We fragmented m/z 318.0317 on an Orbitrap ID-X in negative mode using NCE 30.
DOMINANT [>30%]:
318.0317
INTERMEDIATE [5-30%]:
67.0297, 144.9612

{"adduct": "[M-H]-", "neutral_mass": "319.0392", "formula": "C14H11Cl2N5", "smiles": "c1cc(Cl)cc(Cl)c1CNc1cc(-n2ccnc2)ncn1"}
